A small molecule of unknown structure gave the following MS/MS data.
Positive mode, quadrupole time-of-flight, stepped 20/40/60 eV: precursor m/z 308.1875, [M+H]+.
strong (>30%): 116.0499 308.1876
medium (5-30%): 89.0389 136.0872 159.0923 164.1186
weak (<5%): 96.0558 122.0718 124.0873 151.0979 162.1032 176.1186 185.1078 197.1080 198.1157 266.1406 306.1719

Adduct [M+H]+ -> M = 308.1875 - 1.0073 = 307.1802 Da
10 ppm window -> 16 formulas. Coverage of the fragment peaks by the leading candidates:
C18H21N5 +1.7 ppm, 100%
C15H22FN5O -2.0 ppm, 96%
C17H26ClN3 -4.2 ppm, 92%
C17H25NO4 +6.1 ppm, 58%
C15H25N5S -9.3 ppm, 96%
The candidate C18H21N5 wins on explained fragment intensity; error +1.7 ppm, RDBE 11.
So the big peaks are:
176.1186 C10H14N3+, loss of C8H8N2
164.1186 C9H14N3+, loss of C9H8N2
162.1032 C9H12N3+, loss of C9H10N2
159.0923 C10H11N2+, loss of C8H11N3
136.0872 C7H10N3+, loss of C11H12N2
122.0718 C6H8N3+, loss of C12H14N2
116.0499 C8H6N+, loss of C10H16N4
89.0389 C7H5+, loss of C11H17N5
Matched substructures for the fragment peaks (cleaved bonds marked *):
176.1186 *CCCC(C*)c1nncn1C1CC1
122.0718 *C(*)c1nncn1C1CC1
116.0499 *Cc1cccc(C#N)c1
89.0389 *Cc1cccc(*)c1
Compound: N#Cc1cccc(CN2CCCC(c3nncn3C3CC3)C2)c1; Formula: C18H21N5
